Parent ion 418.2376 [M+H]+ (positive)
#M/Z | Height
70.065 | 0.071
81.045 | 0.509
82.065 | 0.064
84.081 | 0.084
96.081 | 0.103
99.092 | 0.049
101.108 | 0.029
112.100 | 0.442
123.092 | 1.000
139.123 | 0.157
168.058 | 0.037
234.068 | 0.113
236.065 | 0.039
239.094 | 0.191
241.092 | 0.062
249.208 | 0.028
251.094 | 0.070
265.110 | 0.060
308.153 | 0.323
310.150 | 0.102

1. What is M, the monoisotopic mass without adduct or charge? 417.2295
2. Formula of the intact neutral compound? C22H32ClN5O
3. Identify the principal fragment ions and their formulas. 308.153 C16H23ClN3O+; 239.094 C12H16ClN2O+; 123.092 C7H11N2+; 112.100 C6H12N2+; 81.045 C4H5N2+
4. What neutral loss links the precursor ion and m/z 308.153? C6H10N2
5. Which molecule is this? N-(5-chloro-2-methylphenyl)-2-(4-{[1-(propan-2-yl)-1H-imidazol-2-yl]methyl}-1,4-diazepan-1-yl)propanamide
6. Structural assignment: Cc1ccc(Cl)cc1NC(=O)C(C)N1CCCN(Cc2nccn2C(C)C)CC1
7. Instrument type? Bruker timsTOF Pro 2
8. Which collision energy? 40 eV
9. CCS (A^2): 202.2
